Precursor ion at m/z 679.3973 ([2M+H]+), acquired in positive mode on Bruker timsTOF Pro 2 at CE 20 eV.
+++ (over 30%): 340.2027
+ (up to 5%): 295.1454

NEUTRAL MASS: 339.1947
FORMULA: C20H25N3O2
FRAGMENTS: 340.2027 C20H26N3O2+
SMILES: CCc1ccccc1NC(=O)CNc1cc(C(=O)N(C)C)ccc1C
